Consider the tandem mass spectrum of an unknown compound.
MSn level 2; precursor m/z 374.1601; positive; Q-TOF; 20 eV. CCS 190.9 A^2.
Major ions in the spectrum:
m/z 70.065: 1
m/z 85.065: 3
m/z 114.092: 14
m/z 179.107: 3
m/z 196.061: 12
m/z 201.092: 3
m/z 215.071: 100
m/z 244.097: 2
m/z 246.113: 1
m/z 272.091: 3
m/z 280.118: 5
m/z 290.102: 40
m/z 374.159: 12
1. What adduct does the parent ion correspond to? [M+H]+
2. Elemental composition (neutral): C20H23NO6
3. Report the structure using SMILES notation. Cc1oc(C(=O)N(CC(=O)O)C2CCOCC2)cc1COc1ccccc1
4. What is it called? 2-{1-[5-methyl-4-(phenoxymethyl)furan-2-yl]-N-(oxan-4-yl)formamido}acetic acid
